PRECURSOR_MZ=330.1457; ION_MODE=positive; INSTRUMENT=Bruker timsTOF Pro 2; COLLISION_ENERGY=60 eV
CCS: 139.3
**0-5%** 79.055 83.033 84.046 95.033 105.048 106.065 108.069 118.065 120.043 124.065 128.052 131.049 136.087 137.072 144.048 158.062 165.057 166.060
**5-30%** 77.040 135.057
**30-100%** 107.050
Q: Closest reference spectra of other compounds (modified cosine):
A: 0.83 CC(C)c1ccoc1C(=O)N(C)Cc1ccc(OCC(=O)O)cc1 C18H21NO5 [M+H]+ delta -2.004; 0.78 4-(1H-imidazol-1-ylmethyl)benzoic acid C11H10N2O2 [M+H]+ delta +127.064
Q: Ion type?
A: [M+H]+
Q: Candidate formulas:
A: C17H19N3O4 (+2.6 ppm), C11H20N7O3P (+5.8 ppm), C13H25ClFNO5 (-6.4 ppm); 47 CHNOPSFCl formulas within 10 ppm
Q: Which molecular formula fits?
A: C17H19N3O4
Q: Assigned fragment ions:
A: 135.057 C7H7N2O+; 107.050 C7H7O+; 77.040 C6H5+
Q: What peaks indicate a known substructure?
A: 107.050 = hydroxybenzyl, 77.040 = phenyl
Q: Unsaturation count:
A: 10
Q: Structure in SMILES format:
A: Cc1ncc(C(=O)N(C)Cc2ccc(OCC(=O)O)cc2)c(C)n1
